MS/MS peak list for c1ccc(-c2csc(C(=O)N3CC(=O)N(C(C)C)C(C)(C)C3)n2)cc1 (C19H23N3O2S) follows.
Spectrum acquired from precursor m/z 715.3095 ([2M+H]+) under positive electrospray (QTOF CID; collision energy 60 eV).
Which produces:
m/z 84.0806;0.08  188.0173;0.20  271.0900;1.00
